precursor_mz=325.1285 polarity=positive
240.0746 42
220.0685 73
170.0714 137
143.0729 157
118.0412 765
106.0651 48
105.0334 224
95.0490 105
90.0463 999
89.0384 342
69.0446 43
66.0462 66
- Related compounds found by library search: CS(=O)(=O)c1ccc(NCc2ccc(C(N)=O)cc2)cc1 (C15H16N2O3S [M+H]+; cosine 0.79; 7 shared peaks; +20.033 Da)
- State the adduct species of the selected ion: [M+H]+
- Write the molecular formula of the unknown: C15H15F3N4O
- Major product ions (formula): 220.0685 C11H8F2N3+; 170.0714 C10H8N3+; 106.0651 C7H8N+; 105.0334 C7H5O+; 89.0384 C7H5+
- Give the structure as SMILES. Nc1cn(Cc2ccc(C(=O)NC3CC3)cc2)nc1C(F)(F)F
- Instrument: Orbitrap ID-X
- Which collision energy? 60% (normalized)
